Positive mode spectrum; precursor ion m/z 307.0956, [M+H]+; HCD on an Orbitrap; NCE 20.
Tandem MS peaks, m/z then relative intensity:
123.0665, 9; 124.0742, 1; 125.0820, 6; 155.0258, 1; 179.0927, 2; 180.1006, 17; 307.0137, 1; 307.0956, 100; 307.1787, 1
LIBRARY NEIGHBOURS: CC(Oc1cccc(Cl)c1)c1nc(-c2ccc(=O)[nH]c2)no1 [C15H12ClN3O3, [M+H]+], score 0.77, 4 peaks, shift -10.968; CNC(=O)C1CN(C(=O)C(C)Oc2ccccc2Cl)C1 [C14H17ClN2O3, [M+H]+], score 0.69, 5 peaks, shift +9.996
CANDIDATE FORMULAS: C14H15ClN4O2 (-0.1 ppm), C12H16F6S (+2.1 ppm), C8H16F2N2O8 (+2.8 ppm), C8H15F4N4O2P (+4.7 ppm); 32 CHNOPSFCl formulas within 5 ppm
FORMULA: C14H15ClN4O2
FRAGMENTS: 180.1006 C8H12N4O+; 125.0820 C5H9N4+; 123.0665 C5H7N4+
SMILES: CC(Oc1cccc(Cl)c1)C(=O)N1CCn2cnnc2C1
NAME: 2-(3-CHLOROPHENOXY)-1-{5H,6H,7H,8H-[1,2,4]TRIAZOLO[4,3-A]PYRAZIN-7-YL}PROPAN-1-ONE
